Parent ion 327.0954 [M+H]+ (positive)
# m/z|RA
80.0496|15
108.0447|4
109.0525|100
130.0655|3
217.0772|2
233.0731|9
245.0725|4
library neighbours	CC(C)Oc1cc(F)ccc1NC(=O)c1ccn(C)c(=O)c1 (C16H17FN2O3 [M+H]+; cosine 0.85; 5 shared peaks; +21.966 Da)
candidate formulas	C11H19ClN2O7 (+0.1 ppm), C15H13F3N2O3 (+0.9 ppm), C9H19Cl2F3N4O (-2.1 ppm), C15H16ClF5 (+6.3 ppm); 82 CHNOPSFCl formulas within 10 ppm
formula	C15H13F3N2O3
groups	amide, benzene ring, pyridine, aryl fluoride
smiles	Cn1ccc(C(=O)Nc2ccc(F)cc2OCC(F)F)cc1=O
instrument	Bruker timsTOF Pro 2
collision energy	60 eV
ccs	170.9
